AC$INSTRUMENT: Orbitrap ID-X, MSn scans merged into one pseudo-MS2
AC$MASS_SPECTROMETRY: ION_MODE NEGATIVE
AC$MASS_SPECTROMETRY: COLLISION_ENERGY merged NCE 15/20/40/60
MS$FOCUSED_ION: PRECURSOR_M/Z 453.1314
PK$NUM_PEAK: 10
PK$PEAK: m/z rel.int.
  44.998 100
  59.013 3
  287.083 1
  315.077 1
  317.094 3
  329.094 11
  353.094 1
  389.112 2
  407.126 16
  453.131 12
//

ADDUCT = [M+HCOO]-
FORMULA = C21H25ClO6
FRAGMENTS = 407.126 C21H24ClO6-; 329.094 C19H18ClO3-
NEUTRAL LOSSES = CH2O2 (formic acid from the adduct) to 407.126
NAME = Dapagliflozin
SMILES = c1cc(Cc2cc(C3OC(CO)C(O)C(O)C3O)ccc2Cl)ccc1OCC
